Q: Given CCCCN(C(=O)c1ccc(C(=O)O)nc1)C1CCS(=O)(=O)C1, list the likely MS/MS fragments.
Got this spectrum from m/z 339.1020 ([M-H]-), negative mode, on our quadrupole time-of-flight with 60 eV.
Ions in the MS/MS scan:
**S above 30% of base peak** 63.9629 / 78.0355 / 78.9863 / 119.0239
**M 5-30%** 78.0422 / 94.0302 / 116.0509 / 117.0449 / 118.0292 / 120.0321 / 121.0389 / 130.0641 / 145.0396 / 146.0594 / 152.1086 / 157.0402
CCS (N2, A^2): 191.7
